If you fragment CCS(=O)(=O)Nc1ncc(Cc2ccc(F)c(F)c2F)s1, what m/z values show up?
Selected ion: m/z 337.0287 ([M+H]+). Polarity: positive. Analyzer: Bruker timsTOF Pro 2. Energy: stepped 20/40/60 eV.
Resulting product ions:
strong (>30%): 184.0381 244.0288 337.0296
medium (5-30%): 113.0178 145.0269 165.0393 166.0470 183.0081 200.9993 225.0306 243.0209
weak (<5%): 157.0267 164.0313 169.0270 188.9991 211.0491 273.0677
